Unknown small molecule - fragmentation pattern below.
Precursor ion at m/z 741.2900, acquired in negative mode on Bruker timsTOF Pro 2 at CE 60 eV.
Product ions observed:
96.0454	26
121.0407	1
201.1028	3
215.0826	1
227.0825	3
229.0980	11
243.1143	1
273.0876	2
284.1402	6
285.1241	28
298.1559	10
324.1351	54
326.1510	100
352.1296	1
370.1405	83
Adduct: [2M-H]-
Fragments: 370.1405 C19H20N3O5-, 326.1510 C18H20N3O3-, 324.1351 C18H18N3O3-, 298.1559 C17H20N3O2-, 285.1241 C16H17N2O3-, 284.1402 C16H18N3O2-, 229.0980 C13H13N2O2-, 96.0454 C5H6NO-
Formula: C19H21N3O5
Name: 1-[3-(2,4-dimethyl-1,3-oxazole-5-amido)benzoyl]piperidine-2-carboxylic acid
Smiles: Cc1nc(C)c(C(=O)Nc2cccc(C(=O)N3CCCCC3C(=O)O)c2)o1
